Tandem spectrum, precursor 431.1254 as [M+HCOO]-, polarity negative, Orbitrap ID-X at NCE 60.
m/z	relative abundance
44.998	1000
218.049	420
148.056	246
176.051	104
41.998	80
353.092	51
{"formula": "C20H19FN2O5", "smiles": "COC(=O)N1CCc2ccc(F)cc2C1C(=O)NCc1ccc2c(c1)OCO2"}
